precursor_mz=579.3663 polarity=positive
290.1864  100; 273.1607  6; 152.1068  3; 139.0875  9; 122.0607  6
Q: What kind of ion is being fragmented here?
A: [2M+H]+
Q: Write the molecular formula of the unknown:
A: C16H23N3O2
Q: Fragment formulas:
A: 290.1864 C16H24N3O2+; 273.1607 C16H21N2O2+; 139.0875 C7H11N2O+; 122.0607 C7H8NO+
Q: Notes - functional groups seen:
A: amide; primary amine; pyridine
Q: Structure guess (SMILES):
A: NC1CCC2(CC1)CC2C(=O)NCc1cc(C)c[nH]c1=O
Q: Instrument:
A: Bruker timsTOF Pro 2
Q: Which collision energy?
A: 40 eV
Q: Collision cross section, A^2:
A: 238.6
